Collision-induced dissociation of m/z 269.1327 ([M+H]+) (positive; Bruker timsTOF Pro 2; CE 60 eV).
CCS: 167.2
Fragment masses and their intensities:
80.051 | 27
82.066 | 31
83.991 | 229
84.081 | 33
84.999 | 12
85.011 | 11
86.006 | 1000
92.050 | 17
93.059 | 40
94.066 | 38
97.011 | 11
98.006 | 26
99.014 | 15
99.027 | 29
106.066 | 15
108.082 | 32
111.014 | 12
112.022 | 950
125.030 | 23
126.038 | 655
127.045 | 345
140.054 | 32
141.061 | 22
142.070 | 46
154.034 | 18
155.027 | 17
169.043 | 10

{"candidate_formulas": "C13H17F5 (+1.4 ppm), C13H20N2O2S (+3.3 ppm), C8H21ClN6S (+6.5 ppm); 19 CHNOPSFCl formulas within 10 ppm", "formula": "C13H20N2O2S", "fragments": "142.070 C7H12NS+, 127.045 C6H9NS+, 126.038 C6H8NS+, 86.006 C3H4NS+, 83.991 C3H2NS+", "rdbe": "5", "smiles": "CC(C)(C)c1ncc(C(=O)NC2(CCO)CC2)s1"}
